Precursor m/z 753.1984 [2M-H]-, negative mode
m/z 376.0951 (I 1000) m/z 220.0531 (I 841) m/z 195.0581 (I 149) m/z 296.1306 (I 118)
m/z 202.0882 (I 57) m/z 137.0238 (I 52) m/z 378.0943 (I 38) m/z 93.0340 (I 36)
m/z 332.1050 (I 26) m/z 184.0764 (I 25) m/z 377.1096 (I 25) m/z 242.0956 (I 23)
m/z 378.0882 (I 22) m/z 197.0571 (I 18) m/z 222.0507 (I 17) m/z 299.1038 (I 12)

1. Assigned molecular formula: C19H20ClNO5
2. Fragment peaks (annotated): 376.0951 C19H19ClNO5-, 296.1306 C18H18NO3-, 220.0531 C12H11ClNO-, 202.0882 C12H12NO2-, 195.0581 C11H12ClO-, 137.0238 C7H5O3-, 93.0340 C6H5O-
3. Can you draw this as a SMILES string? C(=O)(O)c1cc(CNC(=O)C2(c3ccccc3Cl)CCOCC2)oc1C
4. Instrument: Bruker timsTOF Pro 2
5. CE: 60 eV
6. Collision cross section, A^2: 262.5
